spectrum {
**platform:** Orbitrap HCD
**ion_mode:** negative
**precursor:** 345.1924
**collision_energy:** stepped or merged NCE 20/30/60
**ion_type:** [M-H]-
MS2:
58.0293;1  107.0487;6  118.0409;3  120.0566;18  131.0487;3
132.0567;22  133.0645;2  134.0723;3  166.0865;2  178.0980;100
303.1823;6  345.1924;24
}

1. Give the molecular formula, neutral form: C18H26N4O3
2. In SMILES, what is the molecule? C1COCCN1c1ccc(NC(=O)C2(NC(C)=O)CCCCC2)nc1
